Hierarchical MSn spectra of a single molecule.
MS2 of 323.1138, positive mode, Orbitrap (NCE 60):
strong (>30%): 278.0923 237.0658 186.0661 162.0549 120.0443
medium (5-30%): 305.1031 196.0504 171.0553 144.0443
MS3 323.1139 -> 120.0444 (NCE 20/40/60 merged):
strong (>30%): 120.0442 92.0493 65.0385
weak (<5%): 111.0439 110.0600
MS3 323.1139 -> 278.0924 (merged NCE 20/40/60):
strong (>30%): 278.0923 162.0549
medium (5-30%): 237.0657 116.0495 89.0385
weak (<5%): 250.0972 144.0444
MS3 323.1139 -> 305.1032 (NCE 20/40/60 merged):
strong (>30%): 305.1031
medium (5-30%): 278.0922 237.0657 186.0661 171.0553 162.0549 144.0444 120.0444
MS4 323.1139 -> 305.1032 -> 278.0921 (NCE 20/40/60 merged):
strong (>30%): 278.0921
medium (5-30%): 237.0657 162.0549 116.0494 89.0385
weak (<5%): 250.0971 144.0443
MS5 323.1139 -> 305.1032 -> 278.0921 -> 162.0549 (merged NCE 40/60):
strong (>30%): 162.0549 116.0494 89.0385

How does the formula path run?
C17H15N4O3+ -(C10H9N3O2)-> C7H6NO+
C17H15N4O3+ -(CH3NO)-> C16H12N3O2+
C17H15N4O3+ -(H2O)-> C17H13N4O2+ -(CHN)-> C16H12N3O2+
Question: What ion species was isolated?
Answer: [M+H]+
Question: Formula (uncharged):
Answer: C17H14N4O3
Question: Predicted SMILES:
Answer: O=C(O)c1ccccc1Nc1ccnc(Nc2cccc(O)c2)n1
Question: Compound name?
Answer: 4-anilinopyrimidine 8c
